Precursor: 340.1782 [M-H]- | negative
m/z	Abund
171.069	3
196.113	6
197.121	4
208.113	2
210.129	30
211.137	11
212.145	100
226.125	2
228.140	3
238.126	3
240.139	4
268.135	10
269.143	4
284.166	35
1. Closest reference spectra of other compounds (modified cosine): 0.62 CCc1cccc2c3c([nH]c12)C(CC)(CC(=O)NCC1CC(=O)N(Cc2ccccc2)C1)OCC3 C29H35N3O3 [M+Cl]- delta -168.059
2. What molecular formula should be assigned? C18H23N5O2
3. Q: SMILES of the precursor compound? CCOC(=O)C1=C(C)Nc2nnnn2C1c1ccc(C(C)(C)C)cc1
4. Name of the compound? ethyl 7-(4-tert-butylphenyl)-5-methyl-4,7-dihydrotetraazolo[1,5-a]pyrimidine-6-carboxylate
5. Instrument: Orbitrap ID-X
6. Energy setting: NCE 45%
